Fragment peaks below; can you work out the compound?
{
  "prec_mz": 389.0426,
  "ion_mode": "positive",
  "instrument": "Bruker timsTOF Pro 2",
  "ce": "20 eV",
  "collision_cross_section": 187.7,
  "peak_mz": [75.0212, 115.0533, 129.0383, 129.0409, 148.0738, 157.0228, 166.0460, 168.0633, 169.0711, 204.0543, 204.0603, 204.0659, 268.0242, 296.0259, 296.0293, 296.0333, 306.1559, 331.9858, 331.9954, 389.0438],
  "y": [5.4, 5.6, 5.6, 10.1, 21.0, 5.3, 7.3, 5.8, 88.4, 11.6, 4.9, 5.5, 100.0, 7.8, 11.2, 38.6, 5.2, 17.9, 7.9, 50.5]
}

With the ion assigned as [M+H]+, the free molecule has mass 389.0426 - 1.0073 = 388.0353.
Elemental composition C15H14F2N2O4S2 (-2.5 ppm, RDBE 9), picked from 229 formulas within 10 ppm.
Explained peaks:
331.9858 C12H8F2NO4S2+, loss of C3H7N
268.0242 C12H8F2NO2S+, loss of C3H7NO2S
75.0212 C6H3+, loss of C9H12F2N2O4S2
Identification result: N1-cyclopropyl-N4-(2,6-difluorophenyl)benzene-1,4-disulfonamide (C15H14F2N2O4S2) with SMILES O=S(=O)(Nc1c(F)cccc1F)c1ccc(S(=O)(=O)NC2CC2)cc1.
